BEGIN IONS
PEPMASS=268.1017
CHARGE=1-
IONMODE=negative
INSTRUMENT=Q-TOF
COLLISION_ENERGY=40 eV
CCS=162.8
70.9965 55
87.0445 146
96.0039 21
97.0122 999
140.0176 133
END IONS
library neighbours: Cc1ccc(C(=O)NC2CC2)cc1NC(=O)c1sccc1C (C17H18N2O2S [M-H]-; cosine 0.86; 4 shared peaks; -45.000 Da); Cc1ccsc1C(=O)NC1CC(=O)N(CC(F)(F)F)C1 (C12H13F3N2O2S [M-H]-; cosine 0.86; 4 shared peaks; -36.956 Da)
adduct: [M-H]-
neutral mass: 269.1086
candidate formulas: C13H19NO3S (+1.5 ppm), C13H17ClFN3 (-2.0 ppm), C13H16FNO4 (+9.8 ppm); 16 CHNOPSFCl formulas within 10 ppm
formula: C13H19NO3S
fragments: 140.0176 C6H6NOS-, 97.0122 C5H5S-, 87.0445 C4H7O2-
rdbe: 5
smiles: Cc1ccsc1C(=O)NC(C)(C)C(C)(C)C(=O)O
